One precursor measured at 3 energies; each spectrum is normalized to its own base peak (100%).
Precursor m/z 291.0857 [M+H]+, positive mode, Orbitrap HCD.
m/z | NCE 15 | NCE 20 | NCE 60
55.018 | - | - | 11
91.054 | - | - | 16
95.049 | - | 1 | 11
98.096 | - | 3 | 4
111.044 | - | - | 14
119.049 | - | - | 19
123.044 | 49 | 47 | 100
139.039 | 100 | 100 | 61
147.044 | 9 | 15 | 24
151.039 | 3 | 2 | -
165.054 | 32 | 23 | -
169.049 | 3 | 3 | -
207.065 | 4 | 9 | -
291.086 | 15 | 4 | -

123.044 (C7H7O2+) becomes the base peak at high energy, while 139.039 (C7H7O3+) holds that role at low energy.
FRAGMENTS: 165.054 C9H9O3+, 147.044 C9H7O2+, 139.039 C7H7O3+, 123.044 C7H7O2+, 119.049 C8H7O+, 111.044 C6H7O2+, 95.049 C6H7O+, 91.054 C7H7+
FORMULA: C15H14O6
CLASS: Phenylpropanoids and polyketides > Flavonoids > Flavans
NP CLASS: Shikimates and Phenylpropanoids; Flavonoids; Flavan-3-ols
NAME: (+)-catechin
SMILES: Oc1cc(O)c2c(c1)OC(c1ccc(O)c(O)c1)C(O)C2
